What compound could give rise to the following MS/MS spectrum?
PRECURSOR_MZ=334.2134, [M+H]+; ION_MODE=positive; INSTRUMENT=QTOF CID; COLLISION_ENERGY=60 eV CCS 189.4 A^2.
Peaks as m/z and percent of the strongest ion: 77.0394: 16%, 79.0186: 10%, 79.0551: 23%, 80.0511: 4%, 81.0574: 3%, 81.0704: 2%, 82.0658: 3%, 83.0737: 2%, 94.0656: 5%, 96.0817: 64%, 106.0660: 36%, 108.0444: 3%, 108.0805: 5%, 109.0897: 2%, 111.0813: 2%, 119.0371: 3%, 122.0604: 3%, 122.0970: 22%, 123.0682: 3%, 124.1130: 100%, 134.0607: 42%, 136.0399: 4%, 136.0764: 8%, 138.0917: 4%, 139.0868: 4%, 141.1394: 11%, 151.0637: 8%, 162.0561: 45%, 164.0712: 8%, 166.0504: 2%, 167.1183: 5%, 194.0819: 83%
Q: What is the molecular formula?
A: C18H27N3O3
Q: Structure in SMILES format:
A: CCc1[nH]c(C(=O)NC2CCN3CCCCC23)c(C)c1C(=O)OC
